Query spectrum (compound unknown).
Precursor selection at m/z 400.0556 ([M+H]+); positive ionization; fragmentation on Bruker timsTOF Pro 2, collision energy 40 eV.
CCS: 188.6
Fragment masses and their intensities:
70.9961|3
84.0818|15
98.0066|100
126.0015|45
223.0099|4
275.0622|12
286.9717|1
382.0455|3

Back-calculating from [M+H]+, 400.0556 - 1.0073 yields a neutral mass of 399.0483 Da.
216 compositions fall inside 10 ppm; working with C16H18ClN3O3S2 (+1.3 ppm; RDBE 9).
With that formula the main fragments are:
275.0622 C11H16ClN2O2S+, loss of C5H3NOS
223.0099 C10H8ClN2S+, loss of C6H11NO3S
126.0015 C5H4NOS+, loss of C11H15ClN2O2S
98.0066 C4H4NS+, loss of C12H15ClN2O3S
84.0818 C5H10N+, loss of C11H9ClN2O3S2; tetrahydropyridinium (piperidine type)
Output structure O=C(Cc1cscn1)Nc1ccc(Cl)c(S(=O)(=O)N2CCCCC2)c1, formula C16H18ClN3O3S2.
